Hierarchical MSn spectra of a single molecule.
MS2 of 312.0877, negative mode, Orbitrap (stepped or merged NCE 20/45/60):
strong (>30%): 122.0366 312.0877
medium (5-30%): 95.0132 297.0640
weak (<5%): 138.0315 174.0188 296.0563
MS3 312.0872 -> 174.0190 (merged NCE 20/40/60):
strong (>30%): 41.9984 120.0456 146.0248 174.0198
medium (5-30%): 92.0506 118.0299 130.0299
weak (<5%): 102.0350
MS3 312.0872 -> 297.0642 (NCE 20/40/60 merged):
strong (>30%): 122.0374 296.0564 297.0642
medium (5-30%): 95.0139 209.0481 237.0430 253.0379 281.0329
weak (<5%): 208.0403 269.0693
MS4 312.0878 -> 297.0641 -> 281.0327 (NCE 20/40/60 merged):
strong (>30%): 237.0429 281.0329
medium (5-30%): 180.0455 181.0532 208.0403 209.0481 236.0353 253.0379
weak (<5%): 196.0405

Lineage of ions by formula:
C17H14NO5- -(C8H10O2)-> C9H4NO3-
C17H14NO5- -(CH3)-> C16H11NO5- -(CH4)-> C15H7NO5-
1. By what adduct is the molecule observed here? [M-H]-
2. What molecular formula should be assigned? C17H15NO5
3. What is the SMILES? COc1cc(OC)cc(C(=O)Nc2ccc3c(c2)COC3=O)c1
